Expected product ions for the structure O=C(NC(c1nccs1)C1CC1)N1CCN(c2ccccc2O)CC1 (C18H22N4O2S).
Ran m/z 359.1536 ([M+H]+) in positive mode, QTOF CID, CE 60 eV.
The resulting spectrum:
98.0071 / 187 C4H4NS+
105.0581 / 87 C7H7N+
120.0452 / 86 C7H6NO+
123.0144 / 1000 C6H5NS+
136.0223 / 779 C7H6NS+
136.0768 / 330 C8H10NO+
138.0380 / 941 C7H8NS+
179.1187 / 63 C10H15N2O+
